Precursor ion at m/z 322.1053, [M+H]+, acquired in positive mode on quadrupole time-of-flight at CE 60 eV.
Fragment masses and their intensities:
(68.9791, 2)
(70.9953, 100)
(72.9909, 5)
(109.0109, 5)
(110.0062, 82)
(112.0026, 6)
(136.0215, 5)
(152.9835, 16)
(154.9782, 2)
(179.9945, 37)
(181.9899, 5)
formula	C15H19N3OS2
smiles	NC(=O)CN(Cc1csc(-c2cccs2)n1)C1CCCC1
